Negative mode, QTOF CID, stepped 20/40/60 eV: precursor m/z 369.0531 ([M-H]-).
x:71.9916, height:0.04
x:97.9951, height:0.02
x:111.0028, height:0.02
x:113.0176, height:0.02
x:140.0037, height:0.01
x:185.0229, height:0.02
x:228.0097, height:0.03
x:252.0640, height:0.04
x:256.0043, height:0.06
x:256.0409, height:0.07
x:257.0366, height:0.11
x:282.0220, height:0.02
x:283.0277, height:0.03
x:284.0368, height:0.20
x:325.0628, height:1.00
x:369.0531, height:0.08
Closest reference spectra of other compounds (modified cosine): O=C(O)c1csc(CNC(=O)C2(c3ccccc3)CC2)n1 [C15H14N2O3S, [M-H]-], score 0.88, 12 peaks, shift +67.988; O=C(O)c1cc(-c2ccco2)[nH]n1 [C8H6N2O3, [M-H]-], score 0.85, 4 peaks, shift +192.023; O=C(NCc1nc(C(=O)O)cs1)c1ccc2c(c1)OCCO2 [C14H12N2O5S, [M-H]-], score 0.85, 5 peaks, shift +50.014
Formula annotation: C16H13F3N2O3S
Neutral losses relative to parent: CO2 (carbon dioxide) to 325.0628
Write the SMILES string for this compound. O=C(O)c1csc(CNC(=O)C2(c3cccc(C(F)(F)F)c3)CC2)n1
